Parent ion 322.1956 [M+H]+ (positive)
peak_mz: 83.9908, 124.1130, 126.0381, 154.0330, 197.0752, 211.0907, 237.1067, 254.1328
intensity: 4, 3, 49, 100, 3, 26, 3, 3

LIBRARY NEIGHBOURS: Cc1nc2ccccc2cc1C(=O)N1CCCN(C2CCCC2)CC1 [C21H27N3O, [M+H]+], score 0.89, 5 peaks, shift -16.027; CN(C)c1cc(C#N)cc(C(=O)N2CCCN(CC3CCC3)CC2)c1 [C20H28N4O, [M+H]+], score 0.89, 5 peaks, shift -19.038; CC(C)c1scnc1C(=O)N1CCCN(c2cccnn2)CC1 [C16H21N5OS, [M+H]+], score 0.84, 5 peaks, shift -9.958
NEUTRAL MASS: 321.1875
CANDIDATE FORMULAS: C17H27N3OS (+2.6 ppm), C19H25F2NO (-6.5 ppm), C14H31N3OS2 (-7.9 ppm), C18H28NO2P (+8.0 ppm); 19 CHNOPSFCl formulas within 10 ppm
FORMULA: C17H27N3OS
FRAGMENTS: 211.0907 C10H15N2OS+, 154.0330 C7H8NOS+, 126.0381 C6H8NS+
SMILES: CC(C)c1ncc(C(=O)N2CCCN(C3CCCC3)CC2)s1
INSTRUMENT: Bruker timsTOF Pro 2
COLLISION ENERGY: 40 eV
CCS: 180.5
